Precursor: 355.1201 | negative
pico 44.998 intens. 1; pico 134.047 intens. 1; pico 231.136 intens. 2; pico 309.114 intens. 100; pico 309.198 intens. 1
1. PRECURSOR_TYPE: [M+HCOO]-
2. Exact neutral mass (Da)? 310.1212
3. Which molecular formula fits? C12H18N6O2S
4. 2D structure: CS(=O)(=O)N1CCC(CNc2ncnc3[nH]ncc23)CC1
5. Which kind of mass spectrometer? Orbitrap ID-X
6. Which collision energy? NCE 20%
